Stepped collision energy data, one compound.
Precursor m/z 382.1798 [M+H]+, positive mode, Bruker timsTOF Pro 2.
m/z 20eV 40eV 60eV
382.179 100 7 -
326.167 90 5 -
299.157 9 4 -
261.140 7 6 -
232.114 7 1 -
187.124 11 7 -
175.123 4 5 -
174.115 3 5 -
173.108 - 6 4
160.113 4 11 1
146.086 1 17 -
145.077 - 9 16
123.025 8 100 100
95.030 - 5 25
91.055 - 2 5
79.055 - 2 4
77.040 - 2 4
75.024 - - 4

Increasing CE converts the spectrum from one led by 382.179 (C19H21FN7O+) to one led by 123.025 (C7H4FO+).
fragments	123.025 C7H4FO+, 95.030 C6H4F+
formula	C19H20FN7O
smiles	O=C(NCC12CCCC1CN(c1ccc3nnnn3n1)C2)c1ccccc1F
